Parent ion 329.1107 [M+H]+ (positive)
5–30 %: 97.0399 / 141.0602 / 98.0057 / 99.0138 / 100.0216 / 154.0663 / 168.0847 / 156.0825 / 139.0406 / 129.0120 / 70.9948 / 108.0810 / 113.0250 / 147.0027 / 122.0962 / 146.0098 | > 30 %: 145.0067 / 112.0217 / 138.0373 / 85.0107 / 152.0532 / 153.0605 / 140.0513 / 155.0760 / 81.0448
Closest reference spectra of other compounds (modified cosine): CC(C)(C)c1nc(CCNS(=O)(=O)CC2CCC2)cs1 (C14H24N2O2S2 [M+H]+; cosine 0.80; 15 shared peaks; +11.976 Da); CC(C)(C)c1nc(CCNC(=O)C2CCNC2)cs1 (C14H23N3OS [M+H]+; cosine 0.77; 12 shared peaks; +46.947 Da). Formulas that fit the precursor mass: C10H21FN4O3S2 (-1.5 ppm), C13H20N4O2S2 (+2.0 ppm), C11H20O11 (+8.7 ppm); 69 CHNOPSFCl formulas within 10 ppm. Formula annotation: C13H20N4O2S2. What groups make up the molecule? sulfonamide; pyrazole; thiazole. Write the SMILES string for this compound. Cn1cc(S(=O)(=O)NCCc2csc(C(C)(C)C)n2)cn1. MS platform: Bruker timsTOF Pro 2. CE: 60 eV. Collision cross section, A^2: 172.4.
